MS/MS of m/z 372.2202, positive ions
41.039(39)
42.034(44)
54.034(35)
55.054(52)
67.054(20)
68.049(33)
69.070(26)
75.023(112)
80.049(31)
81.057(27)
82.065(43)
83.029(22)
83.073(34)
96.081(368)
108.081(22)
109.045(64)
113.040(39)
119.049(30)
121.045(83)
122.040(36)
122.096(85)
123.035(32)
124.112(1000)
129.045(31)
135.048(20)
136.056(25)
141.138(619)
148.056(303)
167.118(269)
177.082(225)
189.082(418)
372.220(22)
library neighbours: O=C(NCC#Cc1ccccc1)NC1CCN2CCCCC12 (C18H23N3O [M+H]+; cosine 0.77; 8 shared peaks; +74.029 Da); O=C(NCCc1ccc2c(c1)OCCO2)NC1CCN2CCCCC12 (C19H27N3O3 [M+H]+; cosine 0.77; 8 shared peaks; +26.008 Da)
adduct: [M+H]+
formula: C20H26FN5O
precursor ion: C20H27FN5O+
fragments: 189.082 C11H10FN2+; 141.138 C8H17N2+; 124.112 C8H14N+
smiles: Cc1nn(-c2ccc(F)cc2)cc1CNC(=O)NC1CCN2CCCCC12
instrument: Orbitrap ID-X, MSn scans merged into one pseudo-MS2
collision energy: stepped or merged NCE 20/30/40/60
